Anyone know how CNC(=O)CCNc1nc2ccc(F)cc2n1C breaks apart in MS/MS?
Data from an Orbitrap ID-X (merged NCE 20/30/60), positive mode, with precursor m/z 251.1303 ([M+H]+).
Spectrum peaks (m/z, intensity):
55.0177	16	C3H3O+
58.0286	4	C2H4NO+
68.0493	2	C4H6N+
86.0599	38	C4H8NO+
125.0507	3
137.0508	10	C7H6FN2+
149.0508	5	C8H6FN2+
150.0586	9	C8H7FN2+
151.0538	14
151.0666	2	C8H8FN2+
166.0774	100	C8H9FN3+
178.0776	26	C9H9FN3+
220.0882	32	C11H11FN3O+
251.1302	31	C12H16FN4O+
